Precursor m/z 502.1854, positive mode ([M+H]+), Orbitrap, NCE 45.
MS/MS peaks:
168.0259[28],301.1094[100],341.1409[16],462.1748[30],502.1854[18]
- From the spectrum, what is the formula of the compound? C28H22F3N5O
- Annotated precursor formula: C28H23F3N5O+
- Which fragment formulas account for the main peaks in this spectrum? 341.1409 C21H17N4O+, 301.1094 C18H13N4O+, 168.0259 C8H4F2NO+
- Identify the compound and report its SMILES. Cc1ccc(C(=O)Nc2cccc(C(F)(F)F)c2)cc1-c1ccc2c(-c3cnn(C4CC4)c3)n[nH]c2c1
- Compound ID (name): FGFR1/DDR2 inhibitor 1
